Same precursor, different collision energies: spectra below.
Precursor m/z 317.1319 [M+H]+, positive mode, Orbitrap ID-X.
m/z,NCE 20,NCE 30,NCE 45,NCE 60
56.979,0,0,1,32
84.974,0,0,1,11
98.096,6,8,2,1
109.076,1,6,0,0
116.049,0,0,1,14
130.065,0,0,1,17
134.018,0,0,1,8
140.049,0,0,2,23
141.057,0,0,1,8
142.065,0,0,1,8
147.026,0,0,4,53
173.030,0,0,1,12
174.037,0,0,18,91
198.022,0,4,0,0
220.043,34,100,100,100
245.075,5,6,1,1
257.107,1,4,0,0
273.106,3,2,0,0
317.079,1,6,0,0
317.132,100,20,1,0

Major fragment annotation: 174.037 C10H8NS+; 173.030 C10H7NS+
Suggest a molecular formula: C17H20N2O2S
Which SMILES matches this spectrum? Cc1ccccc1-c1nc(C(=O)N2CCOCC(C)C2)cs1
